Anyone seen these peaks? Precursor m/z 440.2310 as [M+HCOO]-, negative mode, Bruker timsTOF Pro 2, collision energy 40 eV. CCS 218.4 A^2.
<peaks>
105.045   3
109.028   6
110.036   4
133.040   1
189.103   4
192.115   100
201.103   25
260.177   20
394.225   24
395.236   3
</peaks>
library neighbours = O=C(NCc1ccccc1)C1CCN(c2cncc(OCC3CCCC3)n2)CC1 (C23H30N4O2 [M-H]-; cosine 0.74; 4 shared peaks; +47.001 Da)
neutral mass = 395.2321
formula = C22H29N5O2
fragments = 394.225 C22H28N5O2-, 260.177 C15H22N3O-, 201.103 C12H13N2O-, 192.115 C10H14N3O-, 189.103 C11H13N2O-, 110.036 C4H4N3O-
neutral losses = CH2O2 (formic acid from the adduct) to 394.225
smiles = O=C(NCc1cccnc1)C1CCN(c2cncc(OCC3CCCC3)n2)CC1
